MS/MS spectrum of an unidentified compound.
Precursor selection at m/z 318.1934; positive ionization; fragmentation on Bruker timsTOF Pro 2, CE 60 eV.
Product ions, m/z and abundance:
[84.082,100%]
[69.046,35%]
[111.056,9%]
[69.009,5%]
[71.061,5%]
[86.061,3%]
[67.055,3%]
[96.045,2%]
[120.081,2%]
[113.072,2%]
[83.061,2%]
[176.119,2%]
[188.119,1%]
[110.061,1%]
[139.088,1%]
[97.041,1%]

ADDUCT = [M+H]+
FORMULA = C16H23N5O2
SMILES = CCc1noc(CCCC(=O)NC2CCCC2n2ccnc2)n1
